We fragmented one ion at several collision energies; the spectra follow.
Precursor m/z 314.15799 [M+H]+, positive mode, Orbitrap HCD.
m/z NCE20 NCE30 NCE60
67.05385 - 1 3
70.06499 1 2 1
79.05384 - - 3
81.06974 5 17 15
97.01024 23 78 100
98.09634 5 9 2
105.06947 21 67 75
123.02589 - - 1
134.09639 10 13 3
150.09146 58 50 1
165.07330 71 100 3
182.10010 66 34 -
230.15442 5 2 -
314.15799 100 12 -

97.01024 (C5H5S+) becomes the base peak at high energy, while 314.15799 (C19H24NOS+) holds that role at low energy.
FRAGMENTS	182.10010 C10H16NS+, 165.07330 C10H13S+, 150.09146 C9H12NO+, 134.09639 C9H12N+, 105.06947 C8H9+, 97.01024 C5H5S+, 81.06974 C6H9+
FORMULA	C19H23NOS
SMILES	Cc1cccc(CC(=O)NCC2(c3ccsc3)CCCC2)c1
